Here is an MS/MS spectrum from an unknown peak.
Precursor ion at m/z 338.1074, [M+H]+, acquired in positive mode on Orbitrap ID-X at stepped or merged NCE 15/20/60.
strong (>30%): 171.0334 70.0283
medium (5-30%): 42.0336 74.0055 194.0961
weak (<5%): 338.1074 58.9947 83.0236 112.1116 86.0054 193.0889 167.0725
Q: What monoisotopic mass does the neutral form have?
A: 337.0997
Q: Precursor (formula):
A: C17H16N5OS+
Q: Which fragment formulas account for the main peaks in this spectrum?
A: 194.0961 C14H12N+, 171.0334 C5H7N4OS+
Q: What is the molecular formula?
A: C17H15N5OS
Q: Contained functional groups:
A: thioether, benzene ring, indole
Q: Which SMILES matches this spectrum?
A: CC(Sc1nnnn1C)C(=O)n1c2ccccc2c2ccccc21
